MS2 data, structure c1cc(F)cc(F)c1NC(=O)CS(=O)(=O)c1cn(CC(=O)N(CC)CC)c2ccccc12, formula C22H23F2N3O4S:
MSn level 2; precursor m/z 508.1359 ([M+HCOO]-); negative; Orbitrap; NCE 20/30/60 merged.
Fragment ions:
78.9852 38
142.0655 34
144.0453 11
192.0116 62
307.1118 100
462.1340 21
